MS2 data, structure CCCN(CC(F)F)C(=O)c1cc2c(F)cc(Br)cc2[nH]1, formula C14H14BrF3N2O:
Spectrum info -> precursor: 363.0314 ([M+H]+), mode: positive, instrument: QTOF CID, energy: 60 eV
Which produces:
88.0194 16
106.0227 4
108.0255 4
133.0326 10
135.0477 19
161.0316 3
184.9403 100
211.9511 34
239.9469 14
Ion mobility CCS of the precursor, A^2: 171.6
